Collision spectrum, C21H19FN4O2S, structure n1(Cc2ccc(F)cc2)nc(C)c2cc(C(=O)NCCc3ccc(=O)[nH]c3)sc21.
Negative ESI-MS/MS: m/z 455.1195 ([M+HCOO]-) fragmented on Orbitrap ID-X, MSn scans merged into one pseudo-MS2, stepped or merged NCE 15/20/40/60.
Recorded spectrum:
strong (>30%): 136.010 [C6H4N2S-] 163.051 [C8H7N2O2-] 409.114 [C21H18FN4O2S-]
medium (5-30%): 41.998 [CNO-] 44.998 245.055 [C13H10FN2S-]
